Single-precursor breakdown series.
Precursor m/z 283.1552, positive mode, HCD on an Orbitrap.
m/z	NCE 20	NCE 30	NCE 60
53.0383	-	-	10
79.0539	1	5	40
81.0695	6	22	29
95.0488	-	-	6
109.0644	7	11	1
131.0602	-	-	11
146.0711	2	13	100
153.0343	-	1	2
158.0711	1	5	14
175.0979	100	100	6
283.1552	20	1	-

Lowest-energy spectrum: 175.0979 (C9H11N4+) on top. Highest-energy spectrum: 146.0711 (C8H8N3+) on top.
Adduct: [M+H]+
Fragments: 175.0979 C9H11N4+; 158.0711 C9H8N3+; 146.0711 C8H8N3+; 109.0644 C7H9O+; 81.0695 C6H9+; 79.0539 C6H7+
Formula: C16H18N4O
Smiles: O=C(NCc1nncn1-c1ccccc1)C1CC12CCC2
